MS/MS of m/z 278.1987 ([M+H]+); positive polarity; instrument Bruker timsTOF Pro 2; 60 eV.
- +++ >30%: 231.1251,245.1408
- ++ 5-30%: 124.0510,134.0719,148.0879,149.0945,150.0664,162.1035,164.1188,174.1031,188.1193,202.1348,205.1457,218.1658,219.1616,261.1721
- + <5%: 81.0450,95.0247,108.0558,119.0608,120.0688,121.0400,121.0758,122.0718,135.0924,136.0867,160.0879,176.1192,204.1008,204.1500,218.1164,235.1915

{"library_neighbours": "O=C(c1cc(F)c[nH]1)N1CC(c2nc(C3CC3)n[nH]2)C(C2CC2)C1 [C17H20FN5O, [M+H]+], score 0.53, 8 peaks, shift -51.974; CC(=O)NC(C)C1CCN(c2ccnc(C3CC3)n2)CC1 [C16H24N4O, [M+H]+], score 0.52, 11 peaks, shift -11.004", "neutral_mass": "277.1903", "candidate_formulas": "C12H28N3O2P (-1.8 ppm), C14H23N5O (+4.2 ppm), C14H31NS2 (+5.9 ppm), C11H27N5OS (-8.0 ppm), C13H27NO5 (+9.0 ppm); 7 CHNOPSFCl formulas within 10 ppm", "formula": "C14H23N5O", "fragments": "245.1408 C13H17N4O+; 231.1251 C12H15N4O+; 164.1188 C9H14N3+", "groups": "urea, piperidine, pyrimidine", "smiles": "CC(C)(C)c1nccc(N2CCC(NC(N)=O)CC2)n1"}
